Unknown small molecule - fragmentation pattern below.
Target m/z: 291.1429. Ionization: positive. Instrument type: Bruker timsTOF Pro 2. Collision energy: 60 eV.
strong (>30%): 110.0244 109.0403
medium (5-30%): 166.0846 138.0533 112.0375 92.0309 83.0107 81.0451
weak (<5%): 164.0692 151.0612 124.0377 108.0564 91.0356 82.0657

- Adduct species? [M+H]+
- Anyone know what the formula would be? C12H17F3N4O
- Structure, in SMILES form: Cc1ncc(C(=O)NC2CCN(CC(F)(F)F)CC2)[nH]1
